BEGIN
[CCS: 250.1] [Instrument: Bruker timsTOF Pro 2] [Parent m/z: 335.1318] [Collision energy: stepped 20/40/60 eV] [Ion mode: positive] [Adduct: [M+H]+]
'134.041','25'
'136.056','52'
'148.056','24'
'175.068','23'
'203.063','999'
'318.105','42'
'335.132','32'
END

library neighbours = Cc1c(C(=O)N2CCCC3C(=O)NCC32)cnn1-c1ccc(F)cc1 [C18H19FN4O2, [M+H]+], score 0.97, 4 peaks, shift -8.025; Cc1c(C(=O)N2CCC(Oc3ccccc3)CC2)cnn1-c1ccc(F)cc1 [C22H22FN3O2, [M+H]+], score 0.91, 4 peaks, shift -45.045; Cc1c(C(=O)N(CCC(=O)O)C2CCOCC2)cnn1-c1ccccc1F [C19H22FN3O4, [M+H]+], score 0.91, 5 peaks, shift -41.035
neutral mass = 334.1241
formula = C16H16F2N4O2
fragments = 318.105 C16H14F2N3O2+
smiles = Cc1c(C(=O)N2CC(F)CC2C(N)=O)cnn1-c1ccccc1F
